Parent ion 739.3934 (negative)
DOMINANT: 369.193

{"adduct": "[2M-H]-", "neutral_mass": "370.2005", "formula": "C20H26N4O3", "fragments": "369.193 C20H25N4O3-", "instrument": "Bruker timsTOF Pro 2", "collision_energy": "40 eV", "ccs": "283.9"}
